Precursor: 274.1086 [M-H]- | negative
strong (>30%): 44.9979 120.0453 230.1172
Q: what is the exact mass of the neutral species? 275.1158
Candidate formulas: C15H17NO4 (+0.4 ppm), C13H19F2NOS (+1.2 ppm), C10H20F3NO2S (-2.9 ppm), C10H18ClN5O2 (+3.5 ppm); 10 CHNOPSFCl formulas within 5 ppm
Write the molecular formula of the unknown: C15H17NO4
What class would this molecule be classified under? Organic acids and derivatives > Carboxylic acids and derivatives > Amino acids, peptides, and analogues
Proposed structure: C(C(=O)O)C(C=CC=CCO)Nc1ccc(C=O)cc1
MS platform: Orbitrap ID-X
Collision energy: merged NCE 15/20/60
